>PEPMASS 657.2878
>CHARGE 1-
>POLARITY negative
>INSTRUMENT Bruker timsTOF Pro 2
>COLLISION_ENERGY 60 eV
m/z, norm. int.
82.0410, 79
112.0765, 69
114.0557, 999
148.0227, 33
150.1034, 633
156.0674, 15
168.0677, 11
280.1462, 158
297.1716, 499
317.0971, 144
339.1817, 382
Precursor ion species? [2M-H]-. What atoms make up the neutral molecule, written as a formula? C16H19N5O3. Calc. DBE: 10. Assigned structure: COc1ccc(CN2CC(C(=O)Nc3n[nH]c(C)n3)CC2=O)cc1.
